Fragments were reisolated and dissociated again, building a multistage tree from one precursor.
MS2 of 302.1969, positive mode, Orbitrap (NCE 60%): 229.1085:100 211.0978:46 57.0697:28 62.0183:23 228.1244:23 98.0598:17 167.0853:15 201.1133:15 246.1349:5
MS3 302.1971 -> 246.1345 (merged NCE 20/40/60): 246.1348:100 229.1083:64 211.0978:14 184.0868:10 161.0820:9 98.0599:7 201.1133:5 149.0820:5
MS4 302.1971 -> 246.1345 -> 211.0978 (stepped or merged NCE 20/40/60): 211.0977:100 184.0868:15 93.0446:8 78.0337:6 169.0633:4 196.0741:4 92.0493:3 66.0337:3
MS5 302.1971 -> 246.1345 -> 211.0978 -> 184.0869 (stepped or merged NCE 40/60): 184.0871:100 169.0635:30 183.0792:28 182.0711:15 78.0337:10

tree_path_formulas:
C16H24N5O+ -(C4H8)-> C12H16N5O+ -(H5NO)-> C12H11N4+ -(CHN)-> C11H10N3+
Which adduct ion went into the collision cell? [M+H]+
Elemental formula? C16H23N5O
Predicted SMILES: Cn1c(N2CCC(C(=O)NC(C)(C)C)C2)nc2cccnc21
